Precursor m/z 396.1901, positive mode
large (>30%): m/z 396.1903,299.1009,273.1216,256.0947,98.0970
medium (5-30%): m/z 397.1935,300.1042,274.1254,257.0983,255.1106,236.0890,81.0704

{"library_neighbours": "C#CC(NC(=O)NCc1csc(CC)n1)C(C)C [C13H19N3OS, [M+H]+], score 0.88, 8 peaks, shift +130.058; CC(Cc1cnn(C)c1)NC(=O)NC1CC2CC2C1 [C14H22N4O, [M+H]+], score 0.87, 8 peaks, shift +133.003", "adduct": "[M+H]+", "formula": "C20H24F3N3O2", "fragments": "299.1009 C14H14F3N2O2+, 273.1216 C13H16F3N2O+, 256.0947 C13H13F3NO+, 98.0970 C6H12N+, 81.0704 C6H9+", "smiles": "CC12CC(CN1C(=O)NC(CN1CCCC1=O)c1cccc(C(F)(F)F)c1)C2", "instrument": "Bruker timsTOF Pro 2", "collision_energy": "20 eV", "ccs": "192.5"}
